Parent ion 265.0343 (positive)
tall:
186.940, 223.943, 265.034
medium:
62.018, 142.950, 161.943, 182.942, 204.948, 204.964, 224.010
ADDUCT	[M+Na]+
FORMULA	C10H11ClN2O3
PRECURSOR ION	C10H11ClN2NaO3+
INSTRUMENT	Orbitrap ID-X
COLLISION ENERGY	15% (normalized)
